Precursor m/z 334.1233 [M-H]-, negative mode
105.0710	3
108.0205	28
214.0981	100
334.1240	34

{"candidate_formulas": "C16H21N3O3S (+0.6 ppm), C12H25F3NO2PS (+3.0 ppm), C15H26ClNO3S (-4.8 ppm); 56 CHNOPSFCl formulas within 10 ppm", "formula": "C16H21N3O3S", "fragments": "214.0981 C12H12N3O-, 108.0205 C4H2N3O-, 105.0710 C8H9-", "groups": "amide; sulfone; benzene ring; pyrazole", "smiles": "CCS(=O)(=O)CCn1cc(NC(=O)Cc2ccccc2C)cn1", "name": "N-{1-[2-(ethanesulfonyl)ethyl]-1H-pyrazol-4-yl}-2-(2-methylphenyl)acetamide", "instrument": "Bruker timsTOF Pro 2", "collision_energy": "20 eV", "ccs": "182.2"}
